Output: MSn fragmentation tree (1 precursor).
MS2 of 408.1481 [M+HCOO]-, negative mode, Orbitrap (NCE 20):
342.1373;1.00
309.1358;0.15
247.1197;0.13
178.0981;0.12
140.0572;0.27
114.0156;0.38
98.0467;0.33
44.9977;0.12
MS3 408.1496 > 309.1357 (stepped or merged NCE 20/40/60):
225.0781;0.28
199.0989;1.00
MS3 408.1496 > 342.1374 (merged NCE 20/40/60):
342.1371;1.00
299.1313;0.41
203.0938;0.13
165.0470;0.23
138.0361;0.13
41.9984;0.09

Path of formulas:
C18H20F2N5O4- -(CH3F2NO2)-> C17H17N4O2-
C18H20F2N5O4- -(CH3FO2)-> C17H17FN5O2-
1. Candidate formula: C17H19F2N5O2
2. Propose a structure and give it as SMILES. CCn1nc2c(cc1=O)CN(C(=O)NC(C)c1c(F)cncc1F)CC2
